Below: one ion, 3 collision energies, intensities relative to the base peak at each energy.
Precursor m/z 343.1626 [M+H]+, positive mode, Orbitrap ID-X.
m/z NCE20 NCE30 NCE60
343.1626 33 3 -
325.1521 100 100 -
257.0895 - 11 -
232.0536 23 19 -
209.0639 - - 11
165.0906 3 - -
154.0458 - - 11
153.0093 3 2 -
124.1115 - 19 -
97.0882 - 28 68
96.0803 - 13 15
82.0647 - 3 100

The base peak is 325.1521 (C17H20F3N2O+) when the collision energy is low and 82.0647 (C5H8N+) when it is high.
{"formula": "C17H21F3N2O2", "smiles": "CC1(O)CCCN(C2CCN(c3ccccc3C(F)(F)F)C2=O)C1", "name": "3-(3-hydroxy-3-methylpiperidin-1-yl)-1-[2-(trifluoromethyl)phenyl]pyrrolidin-2-one"}
